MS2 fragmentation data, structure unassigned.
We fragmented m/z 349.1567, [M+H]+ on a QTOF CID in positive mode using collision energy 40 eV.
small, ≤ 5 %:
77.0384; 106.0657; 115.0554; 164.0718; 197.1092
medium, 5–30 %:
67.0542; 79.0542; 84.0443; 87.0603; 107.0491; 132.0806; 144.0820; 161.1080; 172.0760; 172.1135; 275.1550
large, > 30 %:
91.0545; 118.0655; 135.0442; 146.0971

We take [M+H]+, so the intact neutral weighs 349.1567 - 1.0073 = 348.1494 Da.
Formula: C18H21FN2O4, +2.6 ppm, RDBE 9 (one of 69 candidates at 10 ppm).
Diagnostic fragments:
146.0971 C7H13FNO+, loss of C11H9NO3
135.0442 C8H7O2+, loss of C10H15FN2O2
118.0655 C8H8N+, loss of C10H14FNO4
91.0545 C7H7+, loss of C11H15FN2O4; benzyl/tropylium
67.0542 C5H7+, loss of C13H15FN2O4
Here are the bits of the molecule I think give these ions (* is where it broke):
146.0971 *C(*)NC(=O)C1(CF)CCC1
135.0442 *C(C(=O)O)c1ccccc1
91.0545 *C(*)c1ccccc1
67.0542 *CC1(*)CCC1
Note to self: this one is c1ccc(C(C(=O)O)N2CCC(NC(=O)C3(CF)CCC3)C2=O)cc1, C18H21FN2O4.
